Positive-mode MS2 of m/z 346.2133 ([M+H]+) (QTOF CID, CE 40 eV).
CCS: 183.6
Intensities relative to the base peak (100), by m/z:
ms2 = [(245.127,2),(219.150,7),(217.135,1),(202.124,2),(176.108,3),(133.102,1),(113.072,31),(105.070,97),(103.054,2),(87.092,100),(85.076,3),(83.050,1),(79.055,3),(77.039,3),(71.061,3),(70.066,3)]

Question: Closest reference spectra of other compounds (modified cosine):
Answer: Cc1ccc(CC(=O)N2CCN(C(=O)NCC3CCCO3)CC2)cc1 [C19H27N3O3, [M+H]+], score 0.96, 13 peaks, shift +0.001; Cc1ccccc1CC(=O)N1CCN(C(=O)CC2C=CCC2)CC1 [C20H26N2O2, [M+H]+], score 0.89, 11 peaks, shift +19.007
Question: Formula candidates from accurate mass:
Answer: C16H28FN3O4 (-1.0 ppm), C19H27N3O3 (+2.3 ppm), C13H29F2N3O5 (-4.4 ppm), C14H27F4N3O2 (+6.0 ppm), C16H28F5NO (-8.9 ppm); 26 CHNOPSFCl formulas within 10 ppm
Question: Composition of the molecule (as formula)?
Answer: C19H27N3O3
Question: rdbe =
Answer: 8
Question: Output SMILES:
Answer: C(NC(=O)N1CCN(C(=O)Cc2ccccc2C)CC1)C1CCCO1
